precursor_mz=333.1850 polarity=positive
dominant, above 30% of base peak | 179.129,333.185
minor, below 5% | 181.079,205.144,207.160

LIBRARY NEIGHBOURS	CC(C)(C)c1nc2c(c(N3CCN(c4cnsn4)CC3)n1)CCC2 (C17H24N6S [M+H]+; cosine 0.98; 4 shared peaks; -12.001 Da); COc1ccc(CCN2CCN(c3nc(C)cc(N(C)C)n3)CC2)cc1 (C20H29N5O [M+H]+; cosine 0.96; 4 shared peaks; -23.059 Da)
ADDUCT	[M+H]+
FORMULA	C16H24N6S
NAME	N-ethyl-6-methyl-2-{4-[(2-methyl-1,3-thiazol-4-yl)methyl]piperazin-1-yl}pyrimidin-4-amine
SMILES	c1(C)cc(NCC)nc(N2CCN(Cc3csc(C)n3)CC2)n1
INSTRUMENT	Orbitrap ID-X
COLLISION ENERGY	NCE 20
